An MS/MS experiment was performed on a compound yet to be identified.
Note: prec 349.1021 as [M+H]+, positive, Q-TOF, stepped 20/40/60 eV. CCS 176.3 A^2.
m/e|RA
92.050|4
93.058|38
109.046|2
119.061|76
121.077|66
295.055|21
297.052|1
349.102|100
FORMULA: C17H17FN2O3S
RDBE: 10
GROUPS: aniline nitrogen; sulfonamide; benzene ring; pyridine; aryl fluoride
SMILES: O=S(=O)(c1cc(F)ccc1OCC1CC1)N1CCc2cnccc21
